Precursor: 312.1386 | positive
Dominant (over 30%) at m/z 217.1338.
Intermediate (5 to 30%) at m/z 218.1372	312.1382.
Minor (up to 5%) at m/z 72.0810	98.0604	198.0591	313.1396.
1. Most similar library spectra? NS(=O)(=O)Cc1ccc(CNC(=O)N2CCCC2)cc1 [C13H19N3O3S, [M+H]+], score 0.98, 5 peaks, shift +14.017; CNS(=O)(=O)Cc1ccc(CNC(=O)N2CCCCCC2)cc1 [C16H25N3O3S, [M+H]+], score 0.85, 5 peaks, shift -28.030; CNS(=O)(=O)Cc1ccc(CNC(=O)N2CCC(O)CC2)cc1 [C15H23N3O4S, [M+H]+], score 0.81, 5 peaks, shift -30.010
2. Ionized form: [M+H]+
3. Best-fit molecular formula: C14H21N3O3S
4. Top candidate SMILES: CNS(=O)(=O)Cc1ccc(CNC(=O)N2CCCC2)cc1
5. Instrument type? Bruker timsTOF Pro 2
6. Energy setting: 20 eV
7. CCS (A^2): 173.2
